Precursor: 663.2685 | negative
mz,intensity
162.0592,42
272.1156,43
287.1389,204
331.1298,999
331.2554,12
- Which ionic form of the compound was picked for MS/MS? [2M-H]-
- Suggest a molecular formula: C17H20N2O5
- PRECURSOR_FORMULA: C34H39N4O10-
- What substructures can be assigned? carboxylic acid, amide, lactam, benzene ring, piperidine
- Report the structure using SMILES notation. CC1Oc2c(cccc2C(=O)N2CCCC(C)(C(=O)O)C2)NC1=O
- MS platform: Bruker timsTOF Pro 2
- CE: 40 eV
- CCS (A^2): 242.9
